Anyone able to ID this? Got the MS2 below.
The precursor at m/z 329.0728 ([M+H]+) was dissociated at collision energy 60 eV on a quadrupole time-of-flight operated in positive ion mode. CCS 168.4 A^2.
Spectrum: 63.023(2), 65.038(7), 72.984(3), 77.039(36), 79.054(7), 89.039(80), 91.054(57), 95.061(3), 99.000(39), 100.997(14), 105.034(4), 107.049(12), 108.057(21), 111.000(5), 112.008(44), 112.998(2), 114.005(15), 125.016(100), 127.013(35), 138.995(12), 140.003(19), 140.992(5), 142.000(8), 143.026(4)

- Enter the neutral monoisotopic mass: 328.0648
- Assign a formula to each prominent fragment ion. 140.003 C7H5ClO+; 138.995 C5H3N2OS+; 125.016 C7H6Cl+; 111.000 C6H4Cl+; 107.049 C7H7O+; 91.054 C7H7+; 89.039 C7H5+; 77.039 C6H5+
- Empirical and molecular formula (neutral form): C14H17ClN2O3S
- So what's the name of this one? 1-(5-chloro-2-methoxy-4-methylbenzenesulfonyl)-2-(propan-2-yl)-1H-imidazole
- Any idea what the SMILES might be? COc1cc(C)c(Cl)cc1S(=O)(=O)n1ccnc1C(C)C
